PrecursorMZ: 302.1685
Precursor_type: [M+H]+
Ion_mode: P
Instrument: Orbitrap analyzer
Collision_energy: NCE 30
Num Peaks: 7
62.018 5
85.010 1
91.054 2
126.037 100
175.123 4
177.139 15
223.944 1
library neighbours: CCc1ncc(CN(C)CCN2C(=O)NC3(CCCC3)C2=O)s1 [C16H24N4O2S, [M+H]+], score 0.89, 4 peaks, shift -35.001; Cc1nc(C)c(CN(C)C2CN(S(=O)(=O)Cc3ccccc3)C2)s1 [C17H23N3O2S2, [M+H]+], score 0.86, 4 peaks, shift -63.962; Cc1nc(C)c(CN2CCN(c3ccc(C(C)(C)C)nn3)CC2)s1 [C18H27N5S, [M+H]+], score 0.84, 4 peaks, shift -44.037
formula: C17H23N3S
fragments: 177.139 C11H17N2+; 175.123 C11H15N2+; 126.037 C6H8NS+
diagnostic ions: 91.054 = benzyl/tropylium
smiles: C1CN(Cc2ccccc2)CCN1Cc1sc(C)nc1C
